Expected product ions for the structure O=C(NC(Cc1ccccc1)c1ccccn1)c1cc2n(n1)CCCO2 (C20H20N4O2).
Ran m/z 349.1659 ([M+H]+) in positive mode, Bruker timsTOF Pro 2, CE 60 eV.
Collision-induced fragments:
Large (>30%)	182.097 [C13H12N+]	180.081 [C13H10N+]	167.073	151.051 [C7H7N2O2+]
Medium (5-30%)	117.058 [C8H7N+]	107.061 [C6H7N2+]	78.035 [C5H4N+]
Small (<5%)	166.067	165.070 [C13H9+]	115.055	103.055 [C8H7+]	95.025 [C4H3N2O+]
Collision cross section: 184.8
